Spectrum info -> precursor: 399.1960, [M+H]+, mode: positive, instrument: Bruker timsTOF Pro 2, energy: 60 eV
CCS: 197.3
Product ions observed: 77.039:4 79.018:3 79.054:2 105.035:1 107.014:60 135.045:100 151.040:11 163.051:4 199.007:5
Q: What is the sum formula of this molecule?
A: C19H30N2O5S
Q: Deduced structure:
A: CC(C)CN(CC(C)C)C(=O)CN(C)S(=O)(=O)c1ccc2c(c1)OCCO2
